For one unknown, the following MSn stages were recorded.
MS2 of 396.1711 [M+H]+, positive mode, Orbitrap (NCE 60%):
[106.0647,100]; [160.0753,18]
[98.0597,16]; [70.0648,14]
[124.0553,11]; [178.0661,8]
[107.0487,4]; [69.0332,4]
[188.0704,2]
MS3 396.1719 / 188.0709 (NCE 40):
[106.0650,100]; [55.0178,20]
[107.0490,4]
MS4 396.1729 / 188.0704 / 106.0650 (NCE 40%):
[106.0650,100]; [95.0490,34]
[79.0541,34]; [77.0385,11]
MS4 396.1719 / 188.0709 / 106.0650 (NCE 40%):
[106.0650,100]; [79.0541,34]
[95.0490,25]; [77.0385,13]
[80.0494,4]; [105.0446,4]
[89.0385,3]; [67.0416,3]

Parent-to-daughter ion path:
C22H23FN3O3+, minus C11H13FN2O gives C11H10NO2+, minus C4H2O2 gives C7H8N+
C22H23FN3O3+, minus C11H13FN2O gives C11H10NO2+, minus C4H2O2 gives C7H8N+
1. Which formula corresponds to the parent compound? C22H22FN3O3
2. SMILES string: O=C(Nc1ccc(CN2CCCC2=O)cc1)C1CC(=O)N(c2ccccc2F)C1
